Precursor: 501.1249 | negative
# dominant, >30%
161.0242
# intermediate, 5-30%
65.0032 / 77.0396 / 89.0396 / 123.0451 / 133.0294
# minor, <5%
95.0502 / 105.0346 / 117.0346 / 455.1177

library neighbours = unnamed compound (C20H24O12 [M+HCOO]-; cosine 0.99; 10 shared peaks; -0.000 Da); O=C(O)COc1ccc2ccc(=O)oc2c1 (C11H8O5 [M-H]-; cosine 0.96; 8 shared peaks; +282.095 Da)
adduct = [M+HCOO]-
neutral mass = 456.1268
formula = C20H24O12
fragments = 161.0242 C9H5O3-, 133.0294 C8H5O2-, 123.0451 C7H7O2-, 117.0346 C8H5O-, 65.0032 C4HO-
np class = Shikimates and Phenylpropanoids; Coumarins; Simple coumarins
name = apiosylskimmin
smiles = O=c1ccc2ccc(OC3OC(COC4OCC(O)(CO)C4O)C(O)C(O)C3O)cc2o1
instrument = Orbitrap ID-X, MSn scans merged into one pseudo-MS2
collision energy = merged NCE 15/20/40/60
